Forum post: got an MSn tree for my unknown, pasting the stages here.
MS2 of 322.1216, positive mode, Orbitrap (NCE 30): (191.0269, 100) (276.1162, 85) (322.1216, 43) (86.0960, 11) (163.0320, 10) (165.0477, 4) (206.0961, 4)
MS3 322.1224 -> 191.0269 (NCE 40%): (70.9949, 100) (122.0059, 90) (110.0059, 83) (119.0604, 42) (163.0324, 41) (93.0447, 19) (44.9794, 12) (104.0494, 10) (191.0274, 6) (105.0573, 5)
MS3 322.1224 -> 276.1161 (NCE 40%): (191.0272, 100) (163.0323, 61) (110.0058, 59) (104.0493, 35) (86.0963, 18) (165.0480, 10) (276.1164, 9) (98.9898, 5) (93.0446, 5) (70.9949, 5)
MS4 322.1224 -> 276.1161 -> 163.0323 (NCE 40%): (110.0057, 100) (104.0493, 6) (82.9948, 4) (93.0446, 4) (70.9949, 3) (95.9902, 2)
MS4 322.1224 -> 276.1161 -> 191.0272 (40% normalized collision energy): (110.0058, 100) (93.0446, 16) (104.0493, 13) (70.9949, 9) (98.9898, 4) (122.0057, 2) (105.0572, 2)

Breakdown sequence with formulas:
C15H20N3O3S+ -(C6H13NO2)-> C9H7N2OS+
C15H20N3O3S+ -(CH2O2)-> C14H18N3OS+ -(C6H11NO)-> C8H7N2S+
C15H20N3O3S+ -(CH2O2)-> C14H18N3OS+ -(C5H11N)-> C9H7N2OS+
Question: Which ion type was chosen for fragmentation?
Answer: [M+H]+
Question: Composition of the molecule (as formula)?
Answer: C15H19N3O3S
Question: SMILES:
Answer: Cc1nc(-n2cccc2)sc1C(=O)NC(CC(C)C)C(=O)O
Question: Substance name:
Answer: EiM08-09945
